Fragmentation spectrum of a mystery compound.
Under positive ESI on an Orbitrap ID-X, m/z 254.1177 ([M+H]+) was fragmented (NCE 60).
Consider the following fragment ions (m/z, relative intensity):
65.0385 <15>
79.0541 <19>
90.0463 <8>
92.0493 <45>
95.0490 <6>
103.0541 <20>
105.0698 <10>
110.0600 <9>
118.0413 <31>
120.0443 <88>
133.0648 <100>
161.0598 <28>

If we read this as [M+H]+, the neutral should be 254.1177 - 1.0073 = 253.1104 Da.
Within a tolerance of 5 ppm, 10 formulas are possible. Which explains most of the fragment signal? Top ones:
C7H17FN5O2P +0.1 ppm, 65%
C16H15NO2 +0.6 ppm, 100%
C6H13F2N7O2 +2.2 ppm, 88%
C13H16FNO3 -3.9 ppm, 100%
Tied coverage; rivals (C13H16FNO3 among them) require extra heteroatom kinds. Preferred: C16H15NO2, +0.6 ppm, RDBE 10.
Fragment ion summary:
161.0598 C10H9O2+, loss of C6H7N
133.0648 C9H9O+, loss of C7H7NO
120.0443 C7H6NO+, loss of C9H10O
118.0413 C8H6O+, loss of C8H10NO
105.0698 C8H9+, loss of C8H7NO2
103.0541 C8H7+, loss of C8H9NO2
92.0493 C6H6N+, loss of C10H10O2
79.0541 C6H7+, loss of C10H9NO2
65.0385 C5H5+, loss of C11H11NO2
Structure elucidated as COc1ccc(C=CC(=O)c2ccc(N)cc2)cc1; its formula is C16H15NO2.
